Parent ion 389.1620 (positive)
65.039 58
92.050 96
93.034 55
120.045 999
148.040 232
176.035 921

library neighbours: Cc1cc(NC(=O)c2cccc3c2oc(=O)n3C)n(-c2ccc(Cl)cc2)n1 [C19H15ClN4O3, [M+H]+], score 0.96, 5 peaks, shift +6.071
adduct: [M+H]+
formula: C22H20N4O3
fragments: 176.035 C9H6NO3+, 148.040 C8H6NO2+, 120.045 C7H6NO+, 92.050 C6H6N+
smiles: CC1CC1c1cc(NC(=O)c2cccc3c2oc(=O)n3C)n(-c2ccccc2)n1
instrument: Bruker timsTOF Pro 2
collision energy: 60 eV
ccs: 194.6
